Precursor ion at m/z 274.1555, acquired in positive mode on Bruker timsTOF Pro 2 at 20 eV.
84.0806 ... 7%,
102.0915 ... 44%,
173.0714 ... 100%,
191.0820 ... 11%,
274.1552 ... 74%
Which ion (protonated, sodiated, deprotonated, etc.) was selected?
[M+H]+
Formula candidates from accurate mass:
C7H21ClFN7O (+0.8 ppm), C15H19N3O2 (+1.8 ppm), C10H20ClN7 (+5.0 ppm), C9H21F2N3O4 (-6.5 ppm), C8H16FN9O (+7.5 ppm); 12 CHNOPSFCl formulas within 10 ppm
Formula:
C15H19N3O2
Which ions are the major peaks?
173.0714 C10H9N2O+; 102.0915 C5H12NO+; 84.0806 C5H10N+
Substructures:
amide; alcohol; benzene ring; piperidine; imidazole
Structure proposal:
O=C(CCc1nc2ccccc2[nH]1)N1CCCC(O)C1
Which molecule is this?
3-(1H-1,3-benzodiazol-2-yl)-1-(3-hydroxypiperidin-1-yl)propan-1-one
